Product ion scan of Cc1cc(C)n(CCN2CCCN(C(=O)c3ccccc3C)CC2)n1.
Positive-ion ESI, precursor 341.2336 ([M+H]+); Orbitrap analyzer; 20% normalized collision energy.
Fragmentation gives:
- INTENSE [over 30%]: 245.165 / 341.233
- MODERATE [5 to 30%]: 147.080
- FAINT [up to 5%]: 81.033 / 119.049 / 176.107
